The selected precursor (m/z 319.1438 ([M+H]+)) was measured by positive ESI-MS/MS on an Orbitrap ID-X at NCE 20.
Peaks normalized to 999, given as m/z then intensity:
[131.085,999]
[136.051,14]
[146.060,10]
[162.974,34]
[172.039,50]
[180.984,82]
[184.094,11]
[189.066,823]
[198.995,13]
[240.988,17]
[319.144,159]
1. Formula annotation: C20H18N2O2
2. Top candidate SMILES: CC1Cc2ccccc2C1NC(=O)c1c[nH]c(=O)c2ccccc12
